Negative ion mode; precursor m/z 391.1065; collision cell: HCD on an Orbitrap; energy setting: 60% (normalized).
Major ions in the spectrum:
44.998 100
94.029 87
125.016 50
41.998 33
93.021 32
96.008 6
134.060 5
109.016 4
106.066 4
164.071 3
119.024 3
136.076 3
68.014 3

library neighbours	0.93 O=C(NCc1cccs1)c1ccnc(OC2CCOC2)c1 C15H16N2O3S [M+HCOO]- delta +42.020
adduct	[M+HCOO]-
formula	C18H19ClN2O3
fragments	106.066 C7H8N-; 94.029 C5H4NO-; 41.998 CNO-
diagnostic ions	41.998 = cyanate
smiles	C(Cc1ccc(Cl)cc1)NC(=O)c1ccnc(OC2CCOC2)c1
name	N-[2-(4-chlorophenyl)ethyl]-2-(oxolan-3-yloxy)pyridine-4-carboxamide
